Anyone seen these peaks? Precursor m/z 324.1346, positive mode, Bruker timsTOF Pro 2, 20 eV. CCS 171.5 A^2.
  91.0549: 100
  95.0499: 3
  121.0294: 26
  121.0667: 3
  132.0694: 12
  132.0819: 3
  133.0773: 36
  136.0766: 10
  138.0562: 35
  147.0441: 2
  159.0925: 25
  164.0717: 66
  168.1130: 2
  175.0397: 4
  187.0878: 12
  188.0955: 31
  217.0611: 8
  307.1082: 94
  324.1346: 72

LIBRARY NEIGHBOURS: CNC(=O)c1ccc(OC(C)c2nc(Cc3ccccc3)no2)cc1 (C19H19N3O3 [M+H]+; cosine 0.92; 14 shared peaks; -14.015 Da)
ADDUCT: [M+H]+
CANDIDATE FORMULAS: C18H17N3O3 (+1.0 ppm), C7H20ClF2N7O3 (-3.4 ppm), C10H22ClN7OS (-6.8 ppm), C12H22ClN3O5 (+7.8 ppm), C11H22N3O6P (+8.4 ppm); 44 CHNOPSFCl formulas within 10 ppm
FORMULA: C18H17N3O3
PRECURSOR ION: C18H18N3O3+
SMILES: CC(Oc1ccc(C(N)=O)cc1)c1nc(Cc2ccccc2)no1
